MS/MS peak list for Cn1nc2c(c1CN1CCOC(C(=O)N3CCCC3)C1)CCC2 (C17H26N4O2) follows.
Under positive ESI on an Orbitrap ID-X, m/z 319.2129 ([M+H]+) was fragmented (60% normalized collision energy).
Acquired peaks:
intense (>30%): [135.091 [C8H11N2+]]
moderate (5-30%): [67.054,91.054]
faint (<5%): [42.034 [C2H4N+],94.065 [C6H8N+],95.072 [C6H9N+],199.122]
